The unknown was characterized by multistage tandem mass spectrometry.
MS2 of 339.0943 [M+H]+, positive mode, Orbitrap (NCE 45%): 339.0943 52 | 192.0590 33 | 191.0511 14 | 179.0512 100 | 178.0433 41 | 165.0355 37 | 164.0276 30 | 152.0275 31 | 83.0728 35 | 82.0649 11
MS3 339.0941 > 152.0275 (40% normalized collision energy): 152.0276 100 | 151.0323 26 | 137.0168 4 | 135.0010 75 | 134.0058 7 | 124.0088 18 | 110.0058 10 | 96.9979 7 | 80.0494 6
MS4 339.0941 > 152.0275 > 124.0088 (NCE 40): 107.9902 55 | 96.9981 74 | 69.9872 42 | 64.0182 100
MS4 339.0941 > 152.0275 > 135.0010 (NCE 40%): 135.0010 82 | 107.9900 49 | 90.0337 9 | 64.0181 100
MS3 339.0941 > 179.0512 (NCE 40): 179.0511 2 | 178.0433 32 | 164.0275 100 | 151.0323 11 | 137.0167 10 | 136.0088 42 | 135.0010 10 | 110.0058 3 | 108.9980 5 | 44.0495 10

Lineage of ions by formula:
C14H19N4O2S2+ -(C8H13NO2S)-> C6H6N3S+ -(CH2N)-> C5H4N2S+
C14H19N4O2S2+ -(C8H13NO2S)-> C6H6N3S+ -(H3N)-> C6H3N2S+
C14H19N4O2S2+ -(C6H10NO2S)-> C8H9N3S+
Question: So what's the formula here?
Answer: C14H18N4O2S2
Question: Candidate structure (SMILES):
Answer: c1cc2c(N3CCCN(S(=O)(=O)C4CC4)CC3)ncnc2s1
